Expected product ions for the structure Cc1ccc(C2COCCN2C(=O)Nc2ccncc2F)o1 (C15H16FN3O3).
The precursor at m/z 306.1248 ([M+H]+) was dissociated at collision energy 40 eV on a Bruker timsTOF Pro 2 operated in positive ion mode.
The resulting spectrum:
Tall [>30%]: 95.0496 [C6H7O+] 113.0514 [C5H6FN2+] 139.0306 [C6H4FN2O+]. Medium [5-30%]: 70.0294 [C3H4NO+] 72.0451 [C3H6NO+] 86.0607 [C4H8NO+] 97.0655 [C6H9O+] 123.0445 [C7H7O2+] 125.0602 [C7H9O2+] 194.0816 [C10H12NO3+]. Short [<5%]: 79.0550 83.0495 [C5H7O+] 96.0249 [C5H3FN+].
CCS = 170.7
